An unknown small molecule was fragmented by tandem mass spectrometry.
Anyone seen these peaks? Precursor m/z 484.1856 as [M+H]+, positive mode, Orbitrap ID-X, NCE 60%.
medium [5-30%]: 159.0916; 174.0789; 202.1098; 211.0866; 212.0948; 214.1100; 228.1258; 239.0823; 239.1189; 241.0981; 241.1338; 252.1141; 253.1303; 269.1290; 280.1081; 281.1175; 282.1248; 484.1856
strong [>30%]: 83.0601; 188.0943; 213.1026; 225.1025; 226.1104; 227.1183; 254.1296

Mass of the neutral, [M+H]+ basis: 484.1856 - 1.0073 = 483.1783 Da
At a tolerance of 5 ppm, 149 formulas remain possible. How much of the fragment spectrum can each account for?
C22H26N7O4P -0.1 ppm, 100%
C23H25F4N3O4 +0.4 ppm, 100%
C26H24F3N3O3 +2.8 ppm, 100%
Coverage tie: C26H24F3N3O3 and C22H26N7O4P. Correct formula C26H24F3N3O3, mass error +2.8 ppm, RDBE 15.
Going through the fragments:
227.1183 C14H15N2O+, loss of C12H10F3NO2
226.1104 C14H14N2O+, loss of C12H11F3NO2
225.1025 C14H13N2O+, loss of C12H12F3NO2
213.1026 C13H13N2O+, loss of C13H12F3NO2
188.0943 C11H12N2O+, loss of C15H13F3NO2
On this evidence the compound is gamma-Secretase Modulators (C26H24F3N3O3), SMILES C1OCC2CCC(=Cc3ccc(-n4cnc(C)c4)c(OC)c3)C(=O)N2C1c1cc(F)c(F)c(F)c1.
